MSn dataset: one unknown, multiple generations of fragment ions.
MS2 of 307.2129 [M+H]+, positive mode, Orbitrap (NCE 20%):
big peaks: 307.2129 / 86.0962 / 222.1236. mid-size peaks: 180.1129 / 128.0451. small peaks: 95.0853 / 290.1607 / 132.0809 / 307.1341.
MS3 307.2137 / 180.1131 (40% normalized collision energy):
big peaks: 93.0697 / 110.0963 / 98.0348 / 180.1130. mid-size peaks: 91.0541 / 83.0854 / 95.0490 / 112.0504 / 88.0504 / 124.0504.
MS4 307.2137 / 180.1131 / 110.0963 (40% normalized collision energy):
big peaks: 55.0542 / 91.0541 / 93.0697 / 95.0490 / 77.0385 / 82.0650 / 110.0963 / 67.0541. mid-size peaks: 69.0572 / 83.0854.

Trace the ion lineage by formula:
C16H27N4O2+, minus C7H13NO gives C9H14N3O+, minus C2H2N2O gives C7H12N+
Formula: C16H26N4O2
Smiles: Cc1nc(C(=O)NCC2(N3CCCCC3)CCCCC2)no1
Name: 5-methyl-N-{[1-(piperidin-1-yl)cyclohexyl]methyl}-1,2,4-oxadiazole-3-carboxamide
